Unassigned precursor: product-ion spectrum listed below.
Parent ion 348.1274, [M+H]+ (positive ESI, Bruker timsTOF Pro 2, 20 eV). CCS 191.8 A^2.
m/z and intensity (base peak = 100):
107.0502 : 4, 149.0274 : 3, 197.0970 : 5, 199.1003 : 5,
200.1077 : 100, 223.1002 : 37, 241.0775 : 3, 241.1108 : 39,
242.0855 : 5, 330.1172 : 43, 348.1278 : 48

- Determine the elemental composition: C18H21NO4S
- Canonical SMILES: CCCS(=O)(=O)CC(=O)Nc1ccc(Oc2ccc(C)cc2)cc1
